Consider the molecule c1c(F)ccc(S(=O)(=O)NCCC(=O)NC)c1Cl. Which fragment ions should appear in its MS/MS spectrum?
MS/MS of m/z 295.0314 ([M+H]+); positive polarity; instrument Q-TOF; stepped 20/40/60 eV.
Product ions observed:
m/e	74.0152	86.0603	108.9845	116.9905	128.9908	144.9858	156.9975	165.0331	176.9580	192.9529	221.9795	295.0319
I	4.9	6.0	22.3	13.3	100.0	39.7	21.5	4.2	12.0	75.2	90.0	18.4
label	C6H2+	C4H8NO+	C6H2Cl+	-	C6H3ClF+	-	-	C4H9N2O3S+	C6H3ClFOS+	C6H3ClFO2S+	C7H6ClFNO2S+	C10H13ClFN2O3S+
Collision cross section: 157.9
